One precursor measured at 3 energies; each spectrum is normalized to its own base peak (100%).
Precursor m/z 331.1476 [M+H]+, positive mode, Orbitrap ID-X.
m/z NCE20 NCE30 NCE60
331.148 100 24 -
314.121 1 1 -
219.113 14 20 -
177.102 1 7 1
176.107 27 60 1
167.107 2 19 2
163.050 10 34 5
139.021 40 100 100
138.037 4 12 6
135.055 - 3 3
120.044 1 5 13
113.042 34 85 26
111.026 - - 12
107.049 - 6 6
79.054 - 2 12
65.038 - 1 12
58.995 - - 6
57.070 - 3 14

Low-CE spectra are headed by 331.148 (C18H23N2O2S+); high-CE spectra are headed by 139.021 (C7H7OS+).
1. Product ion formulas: 219.113 C12H15N2O2+; 176.107 C11H14NO+; 163.050 C8H7N2O2+; 139.021 C7H7OS+; 138.037 C7H8NS+; 120.044 C7H6NO+; 113.042 C6H9S+; 111.026 C6H7S+
2. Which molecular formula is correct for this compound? C18H22N2O2S
3. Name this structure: N'-(3-butoxybenzylidene)-4,5-dimethyl-3-thiophenecarbohydrazide
4. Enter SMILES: CCCCOc1cccc(C=NNC(=O)c2csc(C)c2C)c1
